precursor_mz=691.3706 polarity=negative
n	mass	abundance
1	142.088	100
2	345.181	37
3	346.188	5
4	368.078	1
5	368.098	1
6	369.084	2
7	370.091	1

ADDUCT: [2M-H]-
NEUTRAL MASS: 346.1893
FORMULA: C19H26N2O4
FRAGMENTS: 345.181 C19H25N2O4-, 142.088 C7H12NO2-
SMILES: C1C(C)CC(C(=O)O)CN1C(=O)NCc1ccccc1OCC1CC1
INSTRUMENT: Bruker timsTOF Pro 2
COLLISION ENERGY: 40 eV
CCS: 254.7
